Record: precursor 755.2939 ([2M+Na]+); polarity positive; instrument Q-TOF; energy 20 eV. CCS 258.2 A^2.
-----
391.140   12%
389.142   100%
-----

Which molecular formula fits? C20H22N4OS
Which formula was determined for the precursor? C40H44N8NaO2S2+
Key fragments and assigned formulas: 389.142 C20H22N4NaOS+
